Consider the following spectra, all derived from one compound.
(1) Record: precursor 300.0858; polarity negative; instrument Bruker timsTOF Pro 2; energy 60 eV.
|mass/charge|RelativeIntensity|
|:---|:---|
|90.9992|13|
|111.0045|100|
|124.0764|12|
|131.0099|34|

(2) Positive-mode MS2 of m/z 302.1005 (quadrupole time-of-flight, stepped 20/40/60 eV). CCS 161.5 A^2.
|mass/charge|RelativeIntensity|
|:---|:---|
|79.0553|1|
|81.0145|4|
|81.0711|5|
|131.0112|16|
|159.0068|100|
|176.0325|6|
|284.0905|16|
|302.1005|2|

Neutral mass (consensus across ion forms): 301.0931 from 300.0858 as [M-H]-; 301.0932 from 302.1005 as [M+H]+
{"formula": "C14H14F3NO3", "fragments": "from the [M+H]+ precursor, 284.0905 C14H13F3NO2+; 176.0325 C7H5F3NO+; 131.0112 C6H2F3+; 81.0711 C6H9+", "smiles": "O=C(NC1CCC(C(=O)O)CC1)c1ccc(F)c(F)c1F"}
